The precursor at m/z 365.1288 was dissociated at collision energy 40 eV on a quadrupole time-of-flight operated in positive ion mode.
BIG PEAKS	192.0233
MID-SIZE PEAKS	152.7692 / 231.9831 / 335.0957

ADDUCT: [M+H]+
FORMULA: C16H20N4O4S
PRECURSOR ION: C16H21N4O4S+
FRAGMENTS: 335.0957 C15H17N3O4S+; 192.0233 C8H6N3OS+
GROUPS: carboxylic acid, amide, pyrazole, thiazole
SMILES: Cc1nc(-c2cnn(C)c2)sc1C(=O)N(CC(=O)O)C1CCOCC1
